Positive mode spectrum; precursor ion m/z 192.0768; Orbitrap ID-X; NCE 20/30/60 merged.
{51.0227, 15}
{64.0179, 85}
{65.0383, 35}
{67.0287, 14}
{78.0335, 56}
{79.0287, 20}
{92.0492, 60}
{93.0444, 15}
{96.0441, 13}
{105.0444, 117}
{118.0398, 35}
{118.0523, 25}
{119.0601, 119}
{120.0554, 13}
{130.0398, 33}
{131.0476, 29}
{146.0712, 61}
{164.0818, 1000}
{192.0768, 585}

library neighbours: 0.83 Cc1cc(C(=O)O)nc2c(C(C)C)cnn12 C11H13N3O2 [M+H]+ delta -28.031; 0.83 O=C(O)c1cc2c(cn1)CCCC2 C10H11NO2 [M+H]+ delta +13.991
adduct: [M+H]+
neutral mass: 191.0695
formula: C9H9N3O2
precursor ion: C9H10N3O2+
neutral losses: CO (carbon monoxide) to 164.0818, CH2O2 (formic acid (or H2O + CO)) to 146.0712
rdbe: 7
groups: carboxylic acid; pyridine; pyrazole
smiles: Cc1nn(C)c2nc(C(=O)O)ccc12
